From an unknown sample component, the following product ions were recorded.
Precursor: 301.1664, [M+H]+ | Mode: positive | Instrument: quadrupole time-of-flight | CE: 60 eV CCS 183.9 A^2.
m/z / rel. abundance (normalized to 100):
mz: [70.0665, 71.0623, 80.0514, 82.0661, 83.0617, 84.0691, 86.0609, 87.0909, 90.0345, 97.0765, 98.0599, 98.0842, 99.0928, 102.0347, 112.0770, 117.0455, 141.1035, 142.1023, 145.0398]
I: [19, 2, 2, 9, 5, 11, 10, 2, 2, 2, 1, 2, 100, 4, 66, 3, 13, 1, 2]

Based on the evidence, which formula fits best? C16H20N4O2. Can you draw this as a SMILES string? CC(=O)N1CCN(CCC(=O)Nc2ccc(C#N)cc2)CC1.
